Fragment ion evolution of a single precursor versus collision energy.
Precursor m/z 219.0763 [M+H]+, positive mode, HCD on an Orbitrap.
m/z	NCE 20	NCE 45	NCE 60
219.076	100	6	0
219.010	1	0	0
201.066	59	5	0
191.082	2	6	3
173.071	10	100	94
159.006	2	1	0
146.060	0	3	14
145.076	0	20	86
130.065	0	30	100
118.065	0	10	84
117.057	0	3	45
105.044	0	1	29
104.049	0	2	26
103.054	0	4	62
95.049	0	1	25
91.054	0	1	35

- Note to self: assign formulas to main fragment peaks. 201.066 C11H9N2O2+; 173.071 C10H9N2O+; 145.076 C9H9N2+; 95.049 C6H7O+
- Molecular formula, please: C11H10N2O3
- Annotation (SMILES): c1(=O)[nH]cc(C)n1-c1cccc(C(=O)O)c1
